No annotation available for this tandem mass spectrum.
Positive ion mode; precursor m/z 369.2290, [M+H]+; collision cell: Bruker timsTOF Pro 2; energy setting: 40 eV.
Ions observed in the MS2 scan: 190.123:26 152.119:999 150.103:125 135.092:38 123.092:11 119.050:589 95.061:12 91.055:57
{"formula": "C21H28N4O2", "smiles": "Cc1ccccc1C(=O)NC(C(=O)N1CCC(c2ccn[nH]2)CC1)C(C)C"}
